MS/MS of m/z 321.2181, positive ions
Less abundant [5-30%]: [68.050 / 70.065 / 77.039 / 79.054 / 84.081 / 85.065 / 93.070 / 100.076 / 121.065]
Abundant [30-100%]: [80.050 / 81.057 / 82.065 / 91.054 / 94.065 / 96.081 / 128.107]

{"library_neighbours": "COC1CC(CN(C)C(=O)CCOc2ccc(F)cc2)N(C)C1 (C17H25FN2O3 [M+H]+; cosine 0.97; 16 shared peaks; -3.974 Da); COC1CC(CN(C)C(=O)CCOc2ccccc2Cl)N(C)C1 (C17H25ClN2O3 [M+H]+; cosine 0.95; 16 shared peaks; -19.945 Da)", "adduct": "[M+H]+", "formula": "C18H28N2O3", "groups": "amide; methoxy; tertiary amine; benzene ring; pyrrolidine", "smiles": "COC1CC(CN(C)C(=O)CCOc2cccc(C)c2)N(C)C1", "instrument": "Bruker timsTOF Pro 2", "collision_energy": "60 eV", "ccs": "176.6"}
